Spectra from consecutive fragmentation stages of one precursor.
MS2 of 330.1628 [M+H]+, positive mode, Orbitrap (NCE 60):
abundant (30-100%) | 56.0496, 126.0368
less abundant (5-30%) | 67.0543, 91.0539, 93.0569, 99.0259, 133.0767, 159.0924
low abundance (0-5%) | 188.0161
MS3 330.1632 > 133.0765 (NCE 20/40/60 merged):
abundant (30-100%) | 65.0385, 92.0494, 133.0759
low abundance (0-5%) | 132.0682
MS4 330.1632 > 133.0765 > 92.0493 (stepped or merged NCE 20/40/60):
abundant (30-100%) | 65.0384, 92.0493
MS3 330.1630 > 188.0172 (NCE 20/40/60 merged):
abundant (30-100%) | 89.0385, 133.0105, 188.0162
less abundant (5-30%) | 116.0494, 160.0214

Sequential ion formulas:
C18H24N3OS+ -(C10H15NOS)-> C8H9N2+ -(C2H3N)-> C6H6N+
{"formula": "C18H23N3OS", "smiles": "Cc1nc2ccccc2n1C1CN(C(=O)CSC2CCCC2)C1"}
